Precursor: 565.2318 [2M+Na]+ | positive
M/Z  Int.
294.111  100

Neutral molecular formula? C16H17NO3
Which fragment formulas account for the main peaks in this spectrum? 294.111 C16H17NNaO3+
MS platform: Bruker timsTOF Pro 2
Which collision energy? 20 eV
Collision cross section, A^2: 237.2
